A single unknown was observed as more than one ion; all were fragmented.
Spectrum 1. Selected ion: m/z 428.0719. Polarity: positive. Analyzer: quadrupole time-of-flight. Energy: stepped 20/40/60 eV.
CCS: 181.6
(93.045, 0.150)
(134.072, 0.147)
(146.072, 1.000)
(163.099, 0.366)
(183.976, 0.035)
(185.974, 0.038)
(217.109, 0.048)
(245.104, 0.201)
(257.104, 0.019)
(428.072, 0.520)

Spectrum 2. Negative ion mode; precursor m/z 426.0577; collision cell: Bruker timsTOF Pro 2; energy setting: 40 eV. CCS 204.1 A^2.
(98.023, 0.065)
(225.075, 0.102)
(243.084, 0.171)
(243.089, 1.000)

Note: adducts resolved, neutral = 427.0646 from 428.0719 as [M+H]+; 427.0650 from 426.0577 as [M-H]-.
Formula	C19H18BrN5O2
Fragments	from the [M+H]+ precursor, 245.104 C12H13N4O2+; 163.099 C8H11N4+; 146.072 C8H8N3+; 134.072 C7H8N3+; 93.045 C5H5N2+
Smiles	O=C(NCCc1nnc2ccccn12)C1CC(=O)N(c2ccc(Br)cc2)C1
Name	1-(4-bromophenyl)-5-oxo-N-(2-{[1,2,4]triazolo[4,3-a]pyridin-3-yl}ethyl)pyrrolidine-3-carboxamide
